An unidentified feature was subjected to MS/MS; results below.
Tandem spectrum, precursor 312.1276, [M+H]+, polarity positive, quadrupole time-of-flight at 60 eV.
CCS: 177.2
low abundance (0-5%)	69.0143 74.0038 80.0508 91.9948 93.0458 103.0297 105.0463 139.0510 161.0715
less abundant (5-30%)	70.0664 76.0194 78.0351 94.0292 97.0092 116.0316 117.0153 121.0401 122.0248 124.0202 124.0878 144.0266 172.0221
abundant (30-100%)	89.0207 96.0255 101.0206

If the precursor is [M+H]+, then M = 312.1276 - 1.0073 = 311.1203 Da.
Mass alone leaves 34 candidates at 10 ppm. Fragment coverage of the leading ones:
C10H16F3N5O3 -0.6 ppm, 98%
C11H20F2N3O3P -2.3 ppm, 94%
C13H15F2N5O2 +3.0 ppm, 100%
C10H19F2N5O2S -7.8 ppm, 96%
C8H18FN7O3S +8.8 ppm, 93%
No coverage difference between C13H15F2N5O2 and C10H16F3N5O3 was observed; formula = C13H15F2N5O2 (+3.0 ppm, RDBE 8).
Key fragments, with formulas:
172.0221 C7H4F2NO2+, loss of C6H12N4
144.0266 C6H4F2NO+, loss of C7H12N4O
139.0510 C6H7N2O2+, loss of C7H9F2N3
122.0248 C6H4NO2+, loss of C7H12F2N4
121.0401 C6H5N2O+, loss of C7H11F2N3O
116.0316 C5H4F2N+, loss of C8H12N4O2
94.0292 C5H4NO+, loss of C8H12F2N4O
Output: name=2-(difluoromethoxy)-N-{[5-(propan-2-yl)-4H-1,2,4-triazol-3-yl]methyl}pyridine-4-carboxamide; formula=C13H15F2N5O2; smiles=CC(C)c1nnc(CNC(=O)c2ccnc(OC(F)F)c2)[nH]1
